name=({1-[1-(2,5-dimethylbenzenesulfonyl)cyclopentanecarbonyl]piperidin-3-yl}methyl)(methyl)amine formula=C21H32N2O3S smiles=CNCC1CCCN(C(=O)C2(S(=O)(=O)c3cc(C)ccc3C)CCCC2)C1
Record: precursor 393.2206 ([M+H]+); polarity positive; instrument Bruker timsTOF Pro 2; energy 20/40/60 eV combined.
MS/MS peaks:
82.066 3 C5H8N+
84.081 2 C5H10N+
91.055 3 C7H7+
95.050 15 C6H7O+
97.089 5 C6H11N+
98.097 3 C6H12N+
125.043 2 C7H9S+
133.066 2 C9H9O+
140.108 19 C8H14NO+
153.038 2 C8H9OS+
180.139 5 C11H18NO+
181.147 17 C11H19NO+
192.139 8 C12H18NO+
223.181 26 C13H23N2O+
393.222 100 C21H33N2O3S+
Collision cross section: 189.2
